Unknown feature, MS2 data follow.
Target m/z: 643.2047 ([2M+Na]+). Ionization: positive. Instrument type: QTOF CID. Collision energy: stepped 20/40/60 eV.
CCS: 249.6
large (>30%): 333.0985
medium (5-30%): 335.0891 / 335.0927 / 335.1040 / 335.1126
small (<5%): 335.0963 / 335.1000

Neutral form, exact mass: 310.1084. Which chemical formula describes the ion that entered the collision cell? C30H38Cl2N4NaO6+. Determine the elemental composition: C15H19ClN2O3. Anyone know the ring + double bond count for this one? 7. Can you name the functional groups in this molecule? ester; amide; methoxy; secondary amine; benzene ring; pyrrolidine; aryl chloride. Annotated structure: COC(=O)CC(NC(=O)C1CCNC1)c1ccc(Cl)cc1.
